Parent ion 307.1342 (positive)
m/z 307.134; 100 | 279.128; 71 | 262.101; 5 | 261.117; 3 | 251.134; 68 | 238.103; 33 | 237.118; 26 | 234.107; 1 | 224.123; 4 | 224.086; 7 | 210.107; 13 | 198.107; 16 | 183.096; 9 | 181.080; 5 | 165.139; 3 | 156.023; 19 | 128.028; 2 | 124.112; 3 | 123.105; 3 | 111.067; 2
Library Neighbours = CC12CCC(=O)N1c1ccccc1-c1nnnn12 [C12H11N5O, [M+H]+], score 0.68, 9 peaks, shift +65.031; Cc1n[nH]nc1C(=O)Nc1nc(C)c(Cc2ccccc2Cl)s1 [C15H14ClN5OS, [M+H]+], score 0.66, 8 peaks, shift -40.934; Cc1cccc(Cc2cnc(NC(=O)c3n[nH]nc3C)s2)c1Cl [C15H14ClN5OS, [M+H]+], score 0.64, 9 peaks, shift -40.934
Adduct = [M+H]+
Neutral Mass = 306.1263
Candidate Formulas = C15H21F3OS (+1.3 ppm), C13H18N6OS (+2.1 ppm), C8H13F3N10 (-2.5 ppm), C11H20FN4O3P (+4.0 ppm); 39 CHNOPSFCl formulas within 10 ppm
Formula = C13H18N6OS
Fragments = 224.086 C10H14N3OS+; 198.107 C9H16N3S+; 183.096 C9H15N2S+; 181.080 C9H13N2S+; 156.023 C5H6N3OS+
Smiles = C1CCCCC1Cc1nnc(NC(=O)c2n[nH]nc2C)s1
Instrument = Bruker timsTOF Pro 2
Collision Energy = 20 eV
Ccs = 177.7
